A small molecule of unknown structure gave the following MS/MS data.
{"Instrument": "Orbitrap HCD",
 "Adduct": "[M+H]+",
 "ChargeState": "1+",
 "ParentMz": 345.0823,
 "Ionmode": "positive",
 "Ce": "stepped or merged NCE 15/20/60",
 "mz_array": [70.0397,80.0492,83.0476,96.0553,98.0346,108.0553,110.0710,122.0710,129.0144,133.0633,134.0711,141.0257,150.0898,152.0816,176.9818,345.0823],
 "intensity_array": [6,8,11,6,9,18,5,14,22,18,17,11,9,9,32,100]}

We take [M+H]+, so the intact neutral weighs 345.0823 - 1.0073 = 344.0750 Da.
formula_candidates=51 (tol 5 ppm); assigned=C13H14F2N4O3S; error=-1.3 ppm; rdbe=8
Here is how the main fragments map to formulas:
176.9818 C6H3F2O2S+, loss of C7H12N4O
134.0711 C7H8N3+, loss of C6H7F2NO3S
133.0633 C7H7N3+, loss of C6H8F2NO3S
122.0710 C6H8N3+, loss of C7H7F2NO3S
108.0553 C5H6N3+, loss of C8H9F2NO3S
The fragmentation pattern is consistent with O=S(=O)(NCC1CCC(c2ncn[nH]2)O1)c1ccc(F)cc1F, formula C13H14F2N4O3S.
